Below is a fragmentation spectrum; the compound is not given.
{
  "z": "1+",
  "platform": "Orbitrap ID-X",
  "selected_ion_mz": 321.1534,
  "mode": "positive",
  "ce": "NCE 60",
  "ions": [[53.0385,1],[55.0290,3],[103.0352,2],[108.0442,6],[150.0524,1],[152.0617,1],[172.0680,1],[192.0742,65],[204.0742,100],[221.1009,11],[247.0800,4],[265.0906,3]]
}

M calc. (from [M+H]+): 321.1534 - 1.0073 = 320.1461 Da
Elemental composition C13H19F3N4O2 (+0.4 ppm, RDBE 5), picked from 18 formulas within 5 ppm.
Formulas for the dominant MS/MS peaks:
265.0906 C9H12F3N4O2+, loss of butene (C4H8)
247.0800 C9H10F3N4O+, loss of C4H10O
221.1009 C8H12F3N4+, loss of a Boc group, as isobutene + CO2 (C5H8O2)
204.0742 C8H9F3N3+, loss of C5H11NO2
192.0742 C7H9F3N3+, loss of C6H11NO2
Fragment-to-structure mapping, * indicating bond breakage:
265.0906 *OC(=O)NCc1nnc2n1CC(C(F)(F)F)CC2
247.0800 *C(=O)NCc1nnc2n1CC(C(F)(F)F)CC2
221.1009 *NCc1nnc2n1CC(C(F)(F)F)CC2
204.0742 *Cc1nnc2n1CC(C(F)(F)F)CC2
The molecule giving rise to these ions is CC(C)(C)OC(=O)NCc1nnc2n1CC(C(F)(F)F)CC2 (C13H19F3N4O2).
